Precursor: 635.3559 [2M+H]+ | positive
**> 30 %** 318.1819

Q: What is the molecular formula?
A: C17H23N3O3
Q: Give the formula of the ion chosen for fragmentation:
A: C34H47N6O6+
Q: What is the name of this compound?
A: N-cyclopropyl-2-(3-hydroxy-2-oxoazepan-1-yl)-N-[(pyridin-4-yl)methyl]acetamide
Q: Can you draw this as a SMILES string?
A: O=C(CN1CCCCC(O)C1=O)N(Cc1ccncc1)C1CC1
Q: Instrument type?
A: Bruker timsTOF Pro 2
Q: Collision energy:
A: 20 eV
Q: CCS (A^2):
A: 241.5
